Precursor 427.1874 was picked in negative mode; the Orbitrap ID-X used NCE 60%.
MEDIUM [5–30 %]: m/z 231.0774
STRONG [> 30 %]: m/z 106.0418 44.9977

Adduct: [M+HCOO]-
Candidate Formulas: C22H26N2O4 (-0.2 ppm), C19H30ClF3O2 (+1.5 ppm), C19H27FN2O5 (-3.1 ppm), C15H23FN8O3 (+3.9 ppm), C18H33F2O2PS (-3.9 ppm); 36 CHNOPSFCl formulas within 5 ppm
Formula: C22H26N2O4
Precursor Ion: C23H27N2O6-
Smiles: CCOc1ccc(CC(=O)Nc2ccc(N3CCCCC3=O)c(OC)c2)cc1
